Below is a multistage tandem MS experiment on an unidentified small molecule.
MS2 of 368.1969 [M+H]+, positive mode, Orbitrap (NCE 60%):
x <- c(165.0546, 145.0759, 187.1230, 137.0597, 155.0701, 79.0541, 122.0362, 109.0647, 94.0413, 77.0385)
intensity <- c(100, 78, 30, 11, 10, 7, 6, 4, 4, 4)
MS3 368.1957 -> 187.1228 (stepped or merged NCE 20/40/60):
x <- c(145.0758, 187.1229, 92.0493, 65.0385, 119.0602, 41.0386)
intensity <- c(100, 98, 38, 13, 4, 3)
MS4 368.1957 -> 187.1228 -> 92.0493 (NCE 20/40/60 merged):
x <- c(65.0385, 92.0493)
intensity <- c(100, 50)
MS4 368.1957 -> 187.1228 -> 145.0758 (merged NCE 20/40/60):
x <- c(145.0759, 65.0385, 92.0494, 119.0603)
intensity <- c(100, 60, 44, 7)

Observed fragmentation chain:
C21H26N3O3+ -(C9H11NO3)-> C12H15N2+ -(C3H6)-> C9H9N2+
formula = C21H25N3O3
smiles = C(C)Cn1c(C(C)NC(=O)c2ccc(OC)c(OC)c2)nc2ccccc21
